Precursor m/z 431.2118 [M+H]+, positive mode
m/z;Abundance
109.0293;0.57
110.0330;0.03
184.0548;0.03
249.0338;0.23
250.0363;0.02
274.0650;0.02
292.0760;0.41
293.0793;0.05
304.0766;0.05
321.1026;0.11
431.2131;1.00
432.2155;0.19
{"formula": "C22H30N4O3S", "precursor_ion": "C22H31N4O3S+", "fragments": "109.0293 C6H5O2+", "smiles": "Cc1occc1C(=O)Nc1nc(CC(=O)NCCN2CC=C(C(C)(C)C)CC2)cs1", "instrument": "Bruker timsTOF Pro 2", "collision_energy": "20/40/60 eV combined", "ccs": "216.6"}
